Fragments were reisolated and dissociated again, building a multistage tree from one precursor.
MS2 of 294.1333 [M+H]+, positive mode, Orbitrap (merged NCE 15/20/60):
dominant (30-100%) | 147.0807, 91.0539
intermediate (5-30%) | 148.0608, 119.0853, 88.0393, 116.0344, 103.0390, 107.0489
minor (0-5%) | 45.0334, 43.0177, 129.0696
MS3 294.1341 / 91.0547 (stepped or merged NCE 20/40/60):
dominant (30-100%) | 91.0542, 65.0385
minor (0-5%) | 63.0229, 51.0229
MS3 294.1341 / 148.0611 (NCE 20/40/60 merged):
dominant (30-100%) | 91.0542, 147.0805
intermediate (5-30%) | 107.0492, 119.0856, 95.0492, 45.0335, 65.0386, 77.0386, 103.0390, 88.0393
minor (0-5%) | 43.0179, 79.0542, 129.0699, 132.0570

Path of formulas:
C15H20NO5+, minus C8H13NO5 gives C7H7+
C15H20NO5+, minus C10H10O gives C5H10NO4+
formula: C15H19NO5
smiles: C(OCC(=O)OC)C(=O)NC1CC(C)Oc2ccccc21
